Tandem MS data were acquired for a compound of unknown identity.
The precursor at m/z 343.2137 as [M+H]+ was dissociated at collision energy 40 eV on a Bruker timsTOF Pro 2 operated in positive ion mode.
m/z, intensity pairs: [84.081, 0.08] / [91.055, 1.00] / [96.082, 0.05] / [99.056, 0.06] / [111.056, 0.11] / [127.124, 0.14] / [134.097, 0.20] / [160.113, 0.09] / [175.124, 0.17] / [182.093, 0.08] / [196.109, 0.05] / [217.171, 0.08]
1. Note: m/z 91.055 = C7H7+
2. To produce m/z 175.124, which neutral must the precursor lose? C8H12N2O2
3. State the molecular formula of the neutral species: C19H26N4O2
4. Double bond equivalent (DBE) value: 9
5. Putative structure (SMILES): Cc1cc(NC(=O)CN2CCC(C)N(Cc3ccccc3)CC2)no1
6. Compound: 2-(4-benzyl-5-methyl-1,4-diazepan-1-yl)-N-(5-methyl-1,2-oxazol-3-yl)acetamide
